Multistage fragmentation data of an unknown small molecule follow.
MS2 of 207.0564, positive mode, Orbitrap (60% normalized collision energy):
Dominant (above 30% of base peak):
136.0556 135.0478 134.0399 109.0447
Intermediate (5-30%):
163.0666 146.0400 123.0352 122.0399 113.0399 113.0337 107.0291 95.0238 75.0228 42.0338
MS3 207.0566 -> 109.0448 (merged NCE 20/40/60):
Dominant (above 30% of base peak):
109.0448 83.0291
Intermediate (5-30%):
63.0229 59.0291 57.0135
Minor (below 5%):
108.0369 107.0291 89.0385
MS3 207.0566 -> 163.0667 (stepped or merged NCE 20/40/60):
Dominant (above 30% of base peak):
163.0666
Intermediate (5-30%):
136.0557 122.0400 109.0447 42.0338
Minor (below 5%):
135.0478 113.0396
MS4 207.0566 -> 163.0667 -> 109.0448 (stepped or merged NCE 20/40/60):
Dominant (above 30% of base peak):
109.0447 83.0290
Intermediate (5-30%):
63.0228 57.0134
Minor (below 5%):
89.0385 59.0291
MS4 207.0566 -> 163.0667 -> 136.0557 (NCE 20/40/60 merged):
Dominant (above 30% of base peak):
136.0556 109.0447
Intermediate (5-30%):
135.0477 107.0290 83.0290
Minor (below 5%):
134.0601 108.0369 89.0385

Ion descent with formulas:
C10H8FN2O2+ -(CO2)-> C9H8FN2+ -(C2H2N2)-> C7H6F+
C10H8FN2O2+ -(CO2)-> C9H8FN2+ -(CHN)-> C8H7FN+
Ion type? [M+H]+. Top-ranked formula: C10H7FN2O2. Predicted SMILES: O=C(O)c1cncn1-c1ccc(F)cc1. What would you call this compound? 1-(4-fluorophenyl)-1H-imidazole-5-carboxylic acid.
